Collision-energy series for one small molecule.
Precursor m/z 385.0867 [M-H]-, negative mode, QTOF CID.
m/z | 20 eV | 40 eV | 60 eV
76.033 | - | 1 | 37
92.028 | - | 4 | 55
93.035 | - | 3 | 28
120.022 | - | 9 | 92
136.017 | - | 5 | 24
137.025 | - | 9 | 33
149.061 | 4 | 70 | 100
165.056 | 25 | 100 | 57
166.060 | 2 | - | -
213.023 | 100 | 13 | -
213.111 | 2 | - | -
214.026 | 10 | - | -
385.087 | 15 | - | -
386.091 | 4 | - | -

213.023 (C9H9O4S-) dominates at low energy and 149.061 (C9H9O2-) at high energy.
Exercise: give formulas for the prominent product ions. 213.023 C9H9O4S-; 149.061 C9H9O2-; 120.022 C7H4O2-; 93.035 C6H5O-; 92.028 C6H4O-; 76.033 C6H4-
Based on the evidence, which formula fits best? C19H18N2O5S
Give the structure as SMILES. CCOC(=O)c1ccc(S(=O)(=O)Nc2c(C)noc2-c2ccccc2)cc1
Annotated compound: ethyl 4-[(3-methyl-5-phenyl-1,2-oxazol-4-yl)sulfamoyl]benzoate
